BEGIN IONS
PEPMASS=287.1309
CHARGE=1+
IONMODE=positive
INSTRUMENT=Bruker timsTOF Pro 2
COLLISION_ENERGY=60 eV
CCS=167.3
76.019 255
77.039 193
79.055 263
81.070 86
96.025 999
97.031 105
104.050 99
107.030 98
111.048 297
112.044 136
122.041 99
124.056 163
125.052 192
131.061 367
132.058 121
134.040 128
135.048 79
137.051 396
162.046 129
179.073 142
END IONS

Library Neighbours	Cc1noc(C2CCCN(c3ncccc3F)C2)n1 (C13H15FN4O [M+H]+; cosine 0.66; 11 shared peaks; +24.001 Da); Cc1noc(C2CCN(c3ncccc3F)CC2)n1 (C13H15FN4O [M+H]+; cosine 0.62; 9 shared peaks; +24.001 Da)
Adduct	[M+H]+
Neutral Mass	286.1230
Formula	C15H15FN4O
Smiles	O=C(Nc1ccn(-c2ncccc2F)n1)C1CC12CCC2
